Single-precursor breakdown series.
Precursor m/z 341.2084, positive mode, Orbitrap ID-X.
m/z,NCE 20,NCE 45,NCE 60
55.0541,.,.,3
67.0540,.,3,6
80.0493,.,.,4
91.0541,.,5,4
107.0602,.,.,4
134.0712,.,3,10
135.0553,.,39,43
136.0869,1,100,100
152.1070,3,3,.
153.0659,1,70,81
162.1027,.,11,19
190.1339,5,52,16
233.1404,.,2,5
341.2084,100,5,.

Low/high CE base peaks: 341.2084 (C18H25N6O+) / 136.0869 (C7H10N3+).
1. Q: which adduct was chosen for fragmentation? [M+H]+
2. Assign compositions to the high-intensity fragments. 190.1339 C11H16N3+; 162.1027 C9H12N3+; 136.0869 C7H10N3+; 135.0553 C7H7N2O+; 134.0712 C7H8N3+
3. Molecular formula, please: C18H24N6O
4. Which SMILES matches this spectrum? CCc1cc(N2CCC(NC(=O)c3cc4n(n3)CCC4)CC2)ncn1
